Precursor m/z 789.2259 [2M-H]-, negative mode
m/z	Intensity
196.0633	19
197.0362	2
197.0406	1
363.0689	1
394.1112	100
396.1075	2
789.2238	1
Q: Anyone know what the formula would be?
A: C18H17N7O2S
Q: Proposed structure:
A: CC(Nc1ccc2nnc(-c3ccccn3)n2n1)c1cccc(S(N)(=O)=O)c1
Q: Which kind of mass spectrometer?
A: Bruker timsTOF Pro 2
Q: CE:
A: stepped 20/40/60 eV
Q: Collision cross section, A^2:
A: 262.5
